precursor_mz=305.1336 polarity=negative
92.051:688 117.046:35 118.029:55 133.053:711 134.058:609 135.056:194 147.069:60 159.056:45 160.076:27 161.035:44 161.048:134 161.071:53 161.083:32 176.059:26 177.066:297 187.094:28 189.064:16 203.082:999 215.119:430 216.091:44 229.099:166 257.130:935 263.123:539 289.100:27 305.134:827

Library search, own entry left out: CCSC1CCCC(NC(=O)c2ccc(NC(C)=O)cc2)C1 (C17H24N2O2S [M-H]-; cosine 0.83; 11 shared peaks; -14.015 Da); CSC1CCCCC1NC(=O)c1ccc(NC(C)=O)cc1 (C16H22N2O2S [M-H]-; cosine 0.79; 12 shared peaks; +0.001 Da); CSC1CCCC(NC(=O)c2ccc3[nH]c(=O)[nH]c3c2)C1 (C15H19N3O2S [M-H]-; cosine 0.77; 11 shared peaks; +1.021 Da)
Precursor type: [M-H]-
Candidate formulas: C16H22N2O2S (+2.2 ppm), C13H21ClF2N4 (-4.6 ppm), C9H19FN8OS (+7.3 ppm), C16H19FN2O3 (+9.5 ppm); 32 CHNOPSFCl formulas within 10 ppm
Candidate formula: C16H22N2O2S
What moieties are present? amide; thioether; benzene ring
What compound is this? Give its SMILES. CSC1CCCC(NC(=O)c2ccc(NC(C)=O)cc2)C1
Compound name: 4-acetamido-N-[3-(methylsulfanyl)cyclohexyl]benzamide
MS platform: Bruker timsTOF Pro 2
Energy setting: 40 eV
Collision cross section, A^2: 186.1
